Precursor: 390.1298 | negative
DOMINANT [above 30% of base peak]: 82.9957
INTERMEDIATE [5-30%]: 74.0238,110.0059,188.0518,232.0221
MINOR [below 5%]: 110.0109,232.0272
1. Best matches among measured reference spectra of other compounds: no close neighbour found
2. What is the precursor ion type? [M-H]-
3. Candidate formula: C19H22FN3O3S
4. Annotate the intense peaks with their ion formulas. 188.0518 C11H7FNO-, 82.9957 C4H3S-, 74.0238 C2H4NO2-
5. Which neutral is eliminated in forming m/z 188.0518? C8H14N2O2S
6. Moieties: amide, tertiary amine, benzene ring, pyrrolidine, thiophene, aryl fluoride
7. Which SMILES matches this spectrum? NC(=O)COC1CCN(CC(=O)NC(c2ccc(F)cc2)c2cccs2)C1
8. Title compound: 2-[3-(carbamoylmethoxy)pyrrolidin-1-yl]-N-[(4-fluorophenyl)(thiophen-2-yl)methyl]acetamide
9. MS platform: Bruker timsTOF Pro 2
10. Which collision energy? 60 eV
11. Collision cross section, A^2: 192.1
